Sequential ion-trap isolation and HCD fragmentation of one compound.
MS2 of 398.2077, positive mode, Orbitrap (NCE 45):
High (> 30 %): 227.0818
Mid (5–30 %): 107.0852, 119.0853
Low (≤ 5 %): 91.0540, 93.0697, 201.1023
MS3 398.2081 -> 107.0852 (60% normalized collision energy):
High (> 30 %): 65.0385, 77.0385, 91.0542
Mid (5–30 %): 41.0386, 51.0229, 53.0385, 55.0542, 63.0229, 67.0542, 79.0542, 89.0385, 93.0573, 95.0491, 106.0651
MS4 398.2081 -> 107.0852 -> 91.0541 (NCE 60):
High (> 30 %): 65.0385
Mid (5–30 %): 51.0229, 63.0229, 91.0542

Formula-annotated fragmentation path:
C22H28N3O4+ -(C14H17N3O4)-> C8H11+ -(CH4)-> C7H7+
Question: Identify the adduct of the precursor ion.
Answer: [M+H]+
Question: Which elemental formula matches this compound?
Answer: C22H27N3O4
Question: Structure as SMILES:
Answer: Cc1cc(Oc2ccncc2)ccc1NC(=O)NCC12CCC(CO)(CC1)OC2
